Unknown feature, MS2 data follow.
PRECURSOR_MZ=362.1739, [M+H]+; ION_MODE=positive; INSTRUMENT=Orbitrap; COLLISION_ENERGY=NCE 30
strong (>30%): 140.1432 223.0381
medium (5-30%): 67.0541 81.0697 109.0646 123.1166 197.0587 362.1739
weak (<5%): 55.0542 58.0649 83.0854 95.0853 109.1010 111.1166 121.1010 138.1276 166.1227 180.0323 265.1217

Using [M+H]+, the arithmetic 362.1739 - 1.0073 gives 361.1666 Da for M.
30 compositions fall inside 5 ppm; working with C18H24ClN5O (-0.9 ppm; RDBE 9).
Identify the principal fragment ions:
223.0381 C9H8ClN4O+, loss of C9H17N
197.0587 C8H10ClN4+, loss of C10H15NO
140.1432 C9H18N+, loss of C9H7ClN4O
123.1166 C9H15+, loss of C9H10ClN5O
109.0646 C7H9O+, loss of C11H16ClN5
81.0697 C6H9+, loss of C12H16ClN5O
67.0541 C5H7+, loss of C13H18ClN5O
Correct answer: O=C(NCCc1cnc2c(Cl)cnn2c1)N1CC(C2CCCCC2)C1 with formula C18H24ClN5O
